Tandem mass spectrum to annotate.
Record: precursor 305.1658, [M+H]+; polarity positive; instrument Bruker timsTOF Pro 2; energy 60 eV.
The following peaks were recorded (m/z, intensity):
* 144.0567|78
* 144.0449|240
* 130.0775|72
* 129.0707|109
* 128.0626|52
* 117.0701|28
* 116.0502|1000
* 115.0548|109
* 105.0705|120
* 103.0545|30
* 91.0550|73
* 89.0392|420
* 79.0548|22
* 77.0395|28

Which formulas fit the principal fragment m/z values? 144.0449 C9H6NO+; 116.0502 C8H6N+; 89.0392 C7H5+
How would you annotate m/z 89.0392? C7H5+
Substructure-indicative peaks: 91.0550 = benzyl/tropylium
Which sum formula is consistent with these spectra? C20H20N2O
double_bond_equivalents: 12
Substructure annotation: amide, nitrile, benzene ring, pyrrolidine
Putative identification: 2-{3-[3-(2-methylphenyl)pyrrolidine-1-carbonyl]phenyl}acetonitrile
In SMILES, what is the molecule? Cc1ccccc1C1CCN(C(=O)c2cccc(CC#N)c2)C1
